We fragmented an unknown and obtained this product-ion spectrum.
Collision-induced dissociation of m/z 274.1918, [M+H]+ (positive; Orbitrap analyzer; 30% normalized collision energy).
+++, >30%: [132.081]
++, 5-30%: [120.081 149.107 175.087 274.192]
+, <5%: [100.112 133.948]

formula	C16H23N3O
smiles	O=C(NCc1ccc2c(c1)CNC2)NC1CCCCC1
name	1-cyclohexyl-3-[(2,3-dihydro-1H-isoindol-5-yl)methyl]urea
